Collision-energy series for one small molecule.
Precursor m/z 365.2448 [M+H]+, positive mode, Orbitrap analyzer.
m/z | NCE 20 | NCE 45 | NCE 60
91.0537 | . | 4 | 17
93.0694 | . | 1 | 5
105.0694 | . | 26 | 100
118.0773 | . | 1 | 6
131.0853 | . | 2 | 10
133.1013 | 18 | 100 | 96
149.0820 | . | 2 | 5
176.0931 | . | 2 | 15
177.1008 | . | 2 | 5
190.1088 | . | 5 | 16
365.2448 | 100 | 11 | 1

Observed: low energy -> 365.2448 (C21H29N6+) base peak; high energy -> 105.0694 (C8H9+) base peak.
Q: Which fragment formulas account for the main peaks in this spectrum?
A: 190.1088 C9H12N5+, 176.0931 C8H10N5+, 133.1013 C10H13+, 105.0694 C8H9+, 91.0537 C7H7+
Q: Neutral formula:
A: C21H28N6
Q: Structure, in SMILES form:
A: CCc1nnc2cc(N3CCN(Cc4ccc(C(C)C)cc4)CC3)cnn12
